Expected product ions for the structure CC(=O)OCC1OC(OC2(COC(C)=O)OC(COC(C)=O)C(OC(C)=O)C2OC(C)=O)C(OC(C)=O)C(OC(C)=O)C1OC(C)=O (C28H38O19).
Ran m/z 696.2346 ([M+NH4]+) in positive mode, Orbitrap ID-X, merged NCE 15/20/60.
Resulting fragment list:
53.038 [6%] "C4H5+", 81.033 [27%] "C5H5O+", 97.028 [10%] "C5H5O2+", 99.044 [10%] "C5H7O2+", 109.028 [80%] "C6H5O2+", 127.039 [31%] "C6H7O3+"
139.039 [3%] "C7H7O3+", 169.050 [98%] "C8H9O4+", 211.060 [100%] "C10H11O5+", 271.082 [6%] "C12H15O7+", 331.103 [23%] "C14H19O9+"
